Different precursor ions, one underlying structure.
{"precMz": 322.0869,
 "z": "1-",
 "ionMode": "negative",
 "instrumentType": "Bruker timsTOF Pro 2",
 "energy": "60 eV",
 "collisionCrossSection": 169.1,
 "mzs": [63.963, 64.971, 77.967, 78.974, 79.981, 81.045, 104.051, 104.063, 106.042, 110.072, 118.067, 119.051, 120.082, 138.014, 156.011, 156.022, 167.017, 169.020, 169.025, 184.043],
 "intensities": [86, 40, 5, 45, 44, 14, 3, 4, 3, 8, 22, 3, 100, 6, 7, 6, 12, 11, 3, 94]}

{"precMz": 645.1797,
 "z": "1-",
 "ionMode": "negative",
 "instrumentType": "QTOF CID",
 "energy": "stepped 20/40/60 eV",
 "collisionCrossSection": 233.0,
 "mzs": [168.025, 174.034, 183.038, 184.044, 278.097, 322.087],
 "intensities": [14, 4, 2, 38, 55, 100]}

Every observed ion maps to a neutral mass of 323.0942 from 322.0869 as [M-H]-, 323.0935 from 645.1797 as [2M-H]-.
{"formula": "C14H17N3O4S", "fragments": "from the [2M-H]- precursor, 322.087 C14H16N3O4S-, 278.097 C13H16N3O2S-, 184.044 C8H10NO2S-, 174.034 C5H8N3O2S-", "smiles": "c1cc(CC)c(C(=O)O)cc1S(=O)(=O)NCc1cnn(C)c1"}
